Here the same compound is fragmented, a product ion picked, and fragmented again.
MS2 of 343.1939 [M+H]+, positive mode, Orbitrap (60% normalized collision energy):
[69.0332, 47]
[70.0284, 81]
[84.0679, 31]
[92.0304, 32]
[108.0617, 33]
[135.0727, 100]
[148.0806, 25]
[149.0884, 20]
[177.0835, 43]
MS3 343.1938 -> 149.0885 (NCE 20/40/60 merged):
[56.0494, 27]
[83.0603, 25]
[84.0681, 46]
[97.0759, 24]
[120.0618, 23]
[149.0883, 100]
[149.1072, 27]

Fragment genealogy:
C16H25F2N4O2+ -(C10H14N2O2)-> C6H11F2N2+
- Chemical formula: C16H24F2N4O2
- SMILES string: CCn1nccc1C1OCCC1C(=O)N1CCN(CC(F)F)CC1
